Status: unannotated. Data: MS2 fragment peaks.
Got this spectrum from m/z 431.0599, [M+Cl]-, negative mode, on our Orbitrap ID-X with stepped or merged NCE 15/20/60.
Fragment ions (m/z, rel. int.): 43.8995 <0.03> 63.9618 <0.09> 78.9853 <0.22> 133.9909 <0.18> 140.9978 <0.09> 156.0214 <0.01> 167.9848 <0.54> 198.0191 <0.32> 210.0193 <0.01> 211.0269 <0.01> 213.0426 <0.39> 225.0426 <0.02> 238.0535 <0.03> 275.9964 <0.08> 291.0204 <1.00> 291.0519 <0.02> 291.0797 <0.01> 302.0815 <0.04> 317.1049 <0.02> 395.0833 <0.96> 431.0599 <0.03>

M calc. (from [M+Cl]-): 431.0599 - 34.9694 = 396.0905 Da
Mass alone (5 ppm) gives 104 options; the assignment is C18H21ClN2O4S, error -1.4 ppm, RDBE 9.
Diagnostic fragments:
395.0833 C18H20ClN2O4S-, loss of hydrogen chloride (ClH)
213.0426 C9H10ClN2O2-, loss of C9H11ClO2S
167.9848 C7H3ClNO2-, loss of C11H18ClNO2S
133.9909 C3H4NO3S-, loss of C15H17Cl2NO
78.9853 CH3O2S-, loss of C17H18Cl2N2O2
Assign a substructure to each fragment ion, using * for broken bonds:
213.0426 *N(*)CC(=O)Nc1ccc(OC)c(Cl)c1
167.9848 *Oc1ccc(NC(*)=O)cc1Cl
133.9909 *C(=O)CN(*)S(C)(=O)=O
78.9853 *S(C)(=O)=O
These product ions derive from COc1ccc(NC(=O)CN(CCc2ccccc2)S(C)(=O)=O)cc1Cl, molecular formula C18H21ClN2O4S.
Isomers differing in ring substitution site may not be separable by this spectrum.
